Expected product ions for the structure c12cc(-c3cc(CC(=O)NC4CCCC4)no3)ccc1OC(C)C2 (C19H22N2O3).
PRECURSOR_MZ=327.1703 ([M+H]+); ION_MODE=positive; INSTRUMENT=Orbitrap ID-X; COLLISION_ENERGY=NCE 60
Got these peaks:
186.0912: 100
161.0595: 86
173.0834: 71
159.0802: 57
158.0597: 44
214.0862: 40
69.0696: 26
242.0812: 17
147.0801: 14
173.0470: 14
95.0852: 10
86.0960: 9
141.0697: 9
41.0385: 8
131.0853: 8
145.0646: 7
158.0960: 7
171.0675: 7
169.0645: 7
